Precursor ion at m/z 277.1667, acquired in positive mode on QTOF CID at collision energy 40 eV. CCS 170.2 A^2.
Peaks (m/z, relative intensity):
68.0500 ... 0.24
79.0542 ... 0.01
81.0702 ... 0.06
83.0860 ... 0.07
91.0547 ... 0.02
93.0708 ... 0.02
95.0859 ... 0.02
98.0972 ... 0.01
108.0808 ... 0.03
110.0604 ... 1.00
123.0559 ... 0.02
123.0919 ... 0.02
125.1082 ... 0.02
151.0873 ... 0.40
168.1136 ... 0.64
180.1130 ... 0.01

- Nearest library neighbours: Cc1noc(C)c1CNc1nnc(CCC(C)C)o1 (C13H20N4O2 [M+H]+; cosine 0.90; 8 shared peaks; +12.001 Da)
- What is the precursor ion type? [M+H]+
- Elemental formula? C14H20N4O2
- What's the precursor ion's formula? C14H21N4O2+
- What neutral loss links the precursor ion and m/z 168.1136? C6H7NO
- Assigned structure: Cc1noc(C)c1CNc1nnc(C2CCCCC2)o1
